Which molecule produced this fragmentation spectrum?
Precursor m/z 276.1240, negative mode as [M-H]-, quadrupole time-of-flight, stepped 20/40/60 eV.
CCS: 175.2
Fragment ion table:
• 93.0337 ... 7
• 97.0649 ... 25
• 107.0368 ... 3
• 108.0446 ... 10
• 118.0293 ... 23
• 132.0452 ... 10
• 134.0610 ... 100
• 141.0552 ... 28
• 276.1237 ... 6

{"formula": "C15H19NO4", "name": "5-(3,4-dihydro-2H-1,4-benzoxazin-4-yl)-3,3-dimethyl-5-oxopentanoic acid", "smiles": "C(=O)(CC(C)(C)CC(=O)O)N1CCOc2ccccc21"}
